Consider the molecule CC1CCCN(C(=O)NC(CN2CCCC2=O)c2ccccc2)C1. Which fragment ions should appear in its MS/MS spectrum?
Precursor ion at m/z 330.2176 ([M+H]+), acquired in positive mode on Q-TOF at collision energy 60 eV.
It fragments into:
mz=83.0857, i=16
mz=91.0549, i=41
mz=100.1127, i=100
mz=103.0548, i=25
mz=105.0702, i=28
mz=120.0814, i=68
mz=130.0672, i=21
mz=132.0812, i=29
mz=144.0816, i=15
mz=160.1128, i=34
mz=170.0969, i=35
mz=188.1077, i=49
CCS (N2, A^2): 181.5
